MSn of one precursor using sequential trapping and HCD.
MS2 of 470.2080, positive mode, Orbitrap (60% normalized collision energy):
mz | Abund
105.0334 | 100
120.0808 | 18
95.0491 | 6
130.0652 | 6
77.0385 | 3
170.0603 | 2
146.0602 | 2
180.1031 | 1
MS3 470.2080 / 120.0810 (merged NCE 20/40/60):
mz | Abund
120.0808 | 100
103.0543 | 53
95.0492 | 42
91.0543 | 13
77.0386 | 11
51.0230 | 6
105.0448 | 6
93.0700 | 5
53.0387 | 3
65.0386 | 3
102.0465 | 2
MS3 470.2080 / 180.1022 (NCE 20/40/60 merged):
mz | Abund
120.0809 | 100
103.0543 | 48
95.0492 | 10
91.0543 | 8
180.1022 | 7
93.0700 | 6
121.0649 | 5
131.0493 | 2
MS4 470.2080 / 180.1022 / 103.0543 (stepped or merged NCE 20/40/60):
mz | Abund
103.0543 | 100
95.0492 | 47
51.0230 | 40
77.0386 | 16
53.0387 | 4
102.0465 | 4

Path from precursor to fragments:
C28H28N3O4+, minus C20H18N2O4 gives C8H10N+
C28H28N3O4+, minus C18H14N2O2 gives C10H14NO2+, minus C2H7NO2 gives C8H7+
Q: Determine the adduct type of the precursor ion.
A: [M+H]+
Q: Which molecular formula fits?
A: C28H27N3O4
Q: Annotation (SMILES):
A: COC(=O)C(Cc1ccccc1)NC(=O)C(Cc1c[nH]c2ccccc12)NC(=O)c1ccccc1
